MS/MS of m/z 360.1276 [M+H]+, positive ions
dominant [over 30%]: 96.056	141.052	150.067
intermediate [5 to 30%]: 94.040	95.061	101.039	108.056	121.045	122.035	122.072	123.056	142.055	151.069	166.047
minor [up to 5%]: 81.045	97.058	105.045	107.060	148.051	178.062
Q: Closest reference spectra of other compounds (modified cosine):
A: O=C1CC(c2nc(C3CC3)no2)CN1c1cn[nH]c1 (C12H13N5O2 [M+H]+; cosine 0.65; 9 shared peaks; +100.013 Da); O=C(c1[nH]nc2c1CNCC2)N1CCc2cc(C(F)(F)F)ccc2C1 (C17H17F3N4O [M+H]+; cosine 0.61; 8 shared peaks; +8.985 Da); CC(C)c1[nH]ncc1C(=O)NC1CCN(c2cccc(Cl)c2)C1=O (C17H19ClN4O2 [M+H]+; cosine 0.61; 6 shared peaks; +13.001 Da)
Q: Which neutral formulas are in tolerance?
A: C21H23Cl2N (-1.2 ppm), C17H15F2N5O2 (+2.6 ppm), C11H26ClN5O2S2 (-3.7 ppm), C17H24ClFNO2P (-3.9 ppm), C16H19F2NO6 (+6.3 ppm); 84 CHNOPSFCl formulas within 10 ppm
Q: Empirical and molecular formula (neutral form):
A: C17H15F2N5O2
Q: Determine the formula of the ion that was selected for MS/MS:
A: C17H16F2N5O2+
Q: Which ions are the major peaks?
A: 141.052 C8H7F2+, 122.035 C5H4N3O+, 121.045 C8H6F+, 108.056 C5H6N3+, 101.039 C8H5+, 96.056 C4H6N3+, 95.061 C5H7N2+, 94.040 C4H4N3+
Q: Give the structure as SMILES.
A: CC(c1noc(C2CC(=O)N(c3cn[nH]c3)C2)n1)c1c(F)cccc1F
Q: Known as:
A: 4-{3-[1-(2,6-difluorophenyl)ethyl]-1,2,4-oxadiazol-5-yl}-1-(1H-pyrazol-4-yl)pyrrolidin-2-one
Q: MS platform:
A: Bruker timsTOF Pro 2
Q: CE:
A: 40 eV
Q: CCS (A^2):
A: 183.1
